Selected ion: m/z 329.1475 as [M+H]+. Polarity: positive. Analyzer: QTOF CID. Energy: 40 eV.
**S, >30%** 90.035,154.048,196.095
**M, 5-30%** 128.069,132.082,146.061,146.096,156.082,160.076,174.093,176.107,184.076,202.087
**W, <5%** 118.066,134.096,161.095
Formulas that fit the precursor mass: C16H19F3N2O2 (+1.1 ppm), C19H21FN2S (-2.2 ppm), C13H26ClFN2O2S (+4.5 ppm), C19H18F2N2O (+4.6 ppm), C12H26FN2O3PS (+5.0 ppm); 51 CHNOPSFCl formulas within 10 ppm
Molecular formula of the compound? C16H19F3N2O2
Give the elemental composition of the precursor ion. C16H20F3N2O2+
Candidate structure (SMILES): CN(CCC(F)(F)F)C(=O)CCCc1ccc2c(c1)CC(=O)N2
